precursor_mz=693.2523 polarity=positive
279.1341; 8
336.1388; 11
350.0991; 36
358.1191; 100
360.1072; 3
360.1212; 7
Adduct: [2M+Na]+
Neutral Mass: 335.1304
Formula: C16H21N3O3S
Precursor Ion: C32H42N6NaO6S2+
Rdbe: 8
Smiles: Cc1ccccc1CCc1cc(NC(=O)C(C)S(C)(=O)=O)[nH]n1
Instrument: Bruker timsTOF Pro 2
Collision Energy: stepped 20/40/60 eV
Ccs: 247.8
